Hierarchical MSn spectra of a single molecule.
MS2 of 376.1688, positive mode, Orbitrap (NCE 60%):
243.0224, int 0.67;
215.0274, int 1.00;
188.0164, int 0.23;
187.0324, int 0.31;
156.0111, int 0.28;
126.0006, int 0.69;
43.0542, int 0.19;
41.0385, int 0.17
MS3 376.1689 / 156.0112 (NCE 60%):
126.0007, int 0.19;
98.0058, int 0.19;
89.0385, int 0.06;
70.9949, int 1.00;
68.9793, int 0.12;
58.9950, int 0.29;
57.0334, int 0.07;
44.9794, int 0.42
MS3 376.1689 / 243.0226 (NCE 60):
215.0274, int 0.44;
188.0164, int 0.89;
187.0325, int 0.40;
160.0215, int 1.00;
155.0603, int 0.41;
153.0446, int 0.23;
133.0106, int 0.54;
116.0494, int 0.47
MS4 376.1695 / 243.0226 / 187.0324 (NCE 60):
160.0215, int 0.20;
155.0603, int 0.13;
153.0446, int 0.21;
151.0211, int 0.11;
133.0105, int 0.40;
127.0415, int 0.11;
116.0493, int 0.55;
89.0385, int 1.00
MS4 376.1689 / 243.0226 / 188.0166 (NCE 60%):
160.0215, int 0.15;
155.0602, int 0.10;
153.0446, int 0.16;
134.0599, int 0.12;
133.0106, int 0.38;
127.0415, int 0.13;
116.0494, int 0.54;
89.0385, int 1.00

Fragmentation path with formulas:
C19H26N3O3S+, minus C13H20N2O gives C6H6NO2S+
C19H26N3O3S+, minus C7H19NO gives C12H7N2O2S+, minus C2O2 gives C10H7N2S+
C19H26N3O3S+, minus C7H19NO gives C12H7N2O2S+, minus C2HNO gives C10H6NOS+
ADDUCT: [M+H]+
FORMULA: C19H25N3O3S
SMILES: c1cc(C(=O)N(CCC)CCC)ccc1NC(=O)c1scnc1COC
